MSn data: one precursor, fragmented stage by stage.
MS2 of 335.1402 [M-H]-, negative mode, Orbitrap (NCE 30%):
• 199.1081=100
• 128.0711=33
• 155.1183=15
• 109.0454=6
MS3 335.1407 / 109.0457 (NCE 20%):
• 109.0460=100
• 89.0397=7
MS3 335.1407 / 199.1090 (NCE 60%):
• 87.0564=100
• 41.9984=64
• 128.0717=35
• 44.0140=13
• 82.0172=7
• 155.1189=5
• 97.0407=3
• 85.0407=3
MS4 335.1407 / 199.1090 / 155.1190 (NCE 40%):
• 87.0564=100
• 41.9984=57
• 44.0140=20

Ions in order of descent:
C17H20FN2O4-, minus C10H14N2O4 gives C7H6F-
C17H20FN2O4-, minus C8H5FO gives C9H15N2O3-, minus CO2 gives C8H15N2O-
FORMULA: C17H21FN2O4
SMILES: CN(CC(=O)N1CCCC(C(=O)O)C1)C(=O)Cc1ccccc1F
NAME: 1-{2-[2-(2-fluorophenyl)-N-methylacetamido]acetyl}piperidine-3-carboxylic acid
